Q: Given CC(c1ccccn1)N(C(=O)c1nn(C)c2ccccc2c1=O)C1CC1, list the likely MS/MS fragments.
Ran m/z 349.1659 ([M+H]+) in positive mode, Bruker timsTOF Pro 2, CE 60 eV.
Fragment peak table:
• 77.0390 | 26
• 78.0344 | 12
• 90.0341 | 3
• 104.0504 | 38
• 106.0660 | 25
• 129.0457 | 3
• 131.0615 | 7
• 159.0562 | 100
• 186.0669 | 3
• 187.0500 | 3
Collision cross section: 179.0
